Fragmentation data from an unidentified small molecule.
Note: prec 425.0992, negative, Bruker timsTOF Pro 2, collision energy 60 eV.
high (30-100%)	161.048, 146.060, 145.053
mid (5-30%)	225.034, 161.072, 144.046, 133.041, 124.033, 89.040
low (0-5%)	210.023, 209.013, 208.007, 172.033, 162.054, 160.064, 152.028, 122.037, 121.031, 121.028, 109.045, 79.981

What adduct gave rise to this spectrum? [M-H]-. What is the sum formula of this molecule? C19H20F2N2O5S. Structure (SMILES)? c1(CCNS(=O)(=O)c2ccc3c(c2)CCC(=O)N3)ccc(OC(F)F)c(OC)c1.
